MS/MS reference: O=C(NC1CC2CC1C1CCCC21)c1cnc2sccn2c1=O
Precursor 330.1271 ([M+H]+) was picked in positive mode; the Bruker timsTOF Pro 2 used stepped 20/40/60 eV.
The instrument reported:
Abundant [> 30 %] at m/z 111.001, 178.992 [C7H3N2O2S+], 330.128 [C17H20N3O2S+].
Less abundant [5–30 %] at m/z 135.118 [C10H15+], 196.018.
Low abundance [≤ 5 %] at m/z 83.990, 93.070 [C7H9+], 178.008 [C7H4N3OS+].
